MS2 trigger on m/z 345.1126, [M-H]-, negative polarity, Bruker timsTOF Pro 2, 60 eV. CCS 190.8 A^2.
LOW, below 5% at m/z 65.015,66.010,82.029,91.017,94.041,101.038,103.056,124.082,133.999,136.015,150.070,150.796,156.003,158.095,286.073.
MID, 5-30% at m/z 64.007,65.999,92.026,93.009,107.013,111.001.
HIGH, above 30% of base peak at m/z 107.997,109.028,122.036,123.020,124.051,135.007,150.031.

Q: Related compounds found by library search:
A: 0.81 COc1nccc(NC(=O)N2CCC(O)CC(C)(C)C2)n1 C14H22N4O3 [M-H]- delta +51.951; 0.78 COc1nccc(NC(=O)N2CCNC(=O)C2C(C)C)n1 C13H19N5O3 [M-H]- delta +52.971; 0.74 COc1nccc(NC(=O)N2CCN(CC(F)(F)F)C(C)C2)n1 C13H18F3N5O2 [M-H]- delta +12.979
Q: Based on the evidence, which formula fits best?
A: C17H19ClN4O2
Q: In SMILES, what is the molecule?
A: COc1nccc(NC(=O)N2CCC(c3ccc(Cl)cc3)CC2)n1
Q: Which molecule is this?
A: 4-(4-chlorophenyl)-N-(2-methoxypyrimidin-4-yl)piperidine-1-carboxamide
